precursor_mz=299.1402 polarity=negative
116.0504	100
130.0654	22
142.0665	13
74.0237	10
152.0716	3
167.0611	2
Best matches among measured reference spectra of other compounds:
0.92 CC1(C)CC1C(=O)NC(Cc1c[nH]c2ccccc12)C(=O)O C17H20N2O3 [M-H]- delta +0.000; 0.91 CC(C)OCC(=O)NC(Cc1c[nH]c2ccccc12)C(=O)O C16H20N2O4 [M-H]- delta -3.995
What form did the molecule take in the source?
[M-H]-
Formula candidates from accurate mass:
C17H20N2O3 (+0.3 ppm), C11H21N6O2P (+3.7 ppm), C17H23ClF2 (+6.1 ppm), C10H25FN4OS2 (+7.0 ppm); 33 CHNOPSFCl formulas within 10 ppm
Which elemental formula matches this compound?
C17H20N2O3
In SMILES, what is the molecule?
CC(C(=O)NC(Cc1c[nH]c2ccccc12)C(=O)O)C1CC1
Instrument:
Bruker timsTOF Pro 2
CE:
60 eV
CCS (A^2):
173.6
